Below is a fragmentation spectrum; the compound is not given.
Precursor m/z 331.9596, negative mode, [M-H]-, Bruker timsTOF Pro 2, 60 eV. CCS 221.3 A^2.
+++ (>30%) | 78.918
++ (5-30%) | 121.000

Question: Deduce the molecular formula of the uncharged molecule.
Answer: C11H12BrNO4S
Question: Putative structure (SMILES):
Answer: O=C(O)C1CCN(S(=O)(=O)c2ccccc2Br)C1
